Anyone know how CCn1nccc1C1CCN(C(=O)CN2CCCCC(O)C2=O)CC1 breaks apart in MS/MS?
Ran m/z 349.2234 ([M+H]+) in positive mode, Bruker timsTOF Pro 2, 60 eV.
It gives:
114.0915	100
85.0649	41
70.0657	33
96.0808	13
142.0867	7
84.0810	7
67.0549	5
86.0965	3
170.0816	3
79.0545	3
Ion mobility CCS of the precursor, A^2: 176.9
